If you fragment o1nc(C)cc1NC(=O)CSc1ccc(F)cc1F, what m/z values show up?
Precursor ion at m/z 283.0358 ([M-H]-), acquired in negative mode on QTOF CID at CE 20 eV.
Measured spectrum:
+++ [above 30% of base peak] | 263.030 [C12H8FN2O2S-],184.988 [C8H3F2OS-],181.000 [C8H4FNOS-],151.997 [C7H3FNS-],144.993 [C6H3F2S-]
++ [5-30%] | 283.036 [C12H9F2N2O2S-],222.003,221.019 [C10H6FN2OS-],179.993 [C8H3FNOS-],167.993,166.012,156.992 [C7H3F2S-],139.002 [C7H4FS-],113.021 [C6H3F2-],97.040 [C4H5N2O-]
+ [below 5%] | 219.039 [C11H8FN2S-],194.006,178.012,136.020,98.024
CCS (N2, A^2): 160.9
